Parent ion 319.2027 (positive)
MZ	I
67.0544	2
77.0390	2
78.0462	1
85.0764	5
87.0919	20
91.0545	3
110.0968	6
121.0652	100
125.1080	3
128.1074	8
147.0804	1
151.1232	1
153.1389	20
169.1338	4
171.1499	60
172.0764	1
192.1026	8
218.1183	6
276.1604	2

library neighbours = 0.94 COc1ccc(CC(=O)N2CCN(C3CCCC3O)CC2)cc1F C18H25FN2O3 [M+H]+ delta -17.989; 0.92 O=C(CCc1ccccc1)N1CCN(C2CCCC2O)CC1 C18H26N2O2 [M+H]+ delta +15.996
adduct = [M+H]+
formula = C18H26N2O3
smiles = COc1ccc(CC(=O)N2CCN(C3CCCC3O)CC2)cc1
instrument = Bruker timsTOF Pro 2
collision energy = 40 eV
ccs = 173.1
